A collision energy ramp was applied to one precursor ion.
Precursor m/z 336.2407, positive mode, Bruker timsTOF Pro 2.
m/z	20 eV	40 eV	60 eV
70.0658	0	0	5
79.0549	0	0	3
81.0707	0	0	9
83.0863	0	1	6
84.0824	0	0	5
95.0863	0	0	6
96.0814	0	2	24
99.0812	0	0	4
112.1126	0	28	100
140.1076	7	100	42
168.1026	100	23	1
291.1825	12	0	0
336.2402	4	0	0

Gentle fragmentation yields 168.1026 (C9H14NO2+) as the main ion, while stronger fragmentation makes 112.1126 (C7H14N+) the main ion.
ADDUCT: [M+H]+
FRAGMENTS: 291.1825 C15H23N4O2+, 168.1026 C9H14NO2+, 140.1076 C8H14NO+, 112.1126 C7H14N+, 96.0814 C6H10N+
FORMULA: C17H29N5O2
SMILES: CN(C)C(CNC(=O)CN1CCCCCCC1=O)c1cnn(C)c1
NAME: N-[2-(dimethylamino)-2-(1-methyl-1H-pyrazol-4-yl)ethyl]-2-(2-oxoazocan-1-yl)acetamide
